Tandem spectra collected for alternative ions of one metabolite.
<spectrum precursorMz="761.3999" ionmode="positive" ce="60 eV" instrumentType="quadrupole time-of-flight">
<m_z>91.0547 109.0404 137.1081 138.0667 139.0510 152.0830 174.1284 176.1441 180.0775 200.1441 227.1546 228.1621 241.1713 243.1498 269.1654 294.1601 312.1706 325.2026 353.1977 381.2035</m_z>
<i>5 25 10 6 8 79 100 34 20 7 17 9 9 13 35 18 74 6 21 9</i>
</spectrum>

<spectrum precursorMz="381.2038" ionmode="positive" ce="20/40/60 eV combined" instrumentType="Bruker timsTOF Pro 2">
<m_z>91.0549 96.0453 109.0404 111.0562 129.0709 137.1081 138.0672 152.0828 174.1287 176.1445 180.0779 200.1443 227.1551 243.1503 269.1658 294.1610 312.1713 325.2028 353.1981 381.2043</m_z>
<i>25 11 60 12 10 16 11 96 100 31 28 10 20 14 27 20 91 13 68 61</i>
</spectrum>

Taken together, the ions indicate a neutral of 380.1963 from 761.3999 as [2M+H]+, 380.1965 from 381.2038 as [M+H]+.
Deduce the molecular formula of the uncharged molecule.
C20H24N6O2
Which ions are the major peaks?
from the [2M+H]+ precursor, 381.2035 C20H25N6O2+; 176.1441 C12H18N+; 174.1284 C12H16N+; 109.0404 C5H5N2O+; 91.0547 C7H7+
Elucidated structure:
Cc1nnc(Cn2nnc(C(=O)N3CCC(Cc4ccccc4)CC3)c2C)o1
